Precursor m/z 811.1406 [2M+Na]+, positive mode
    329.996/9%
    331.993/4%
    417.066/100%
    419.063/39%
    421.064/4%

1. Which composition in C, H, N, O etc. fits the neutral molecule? C18H19ClN2O4S
2. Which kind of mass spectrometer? Bruker timsTOF Pro 2
3. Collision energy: 60 eV
4. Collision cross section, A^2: 279.4
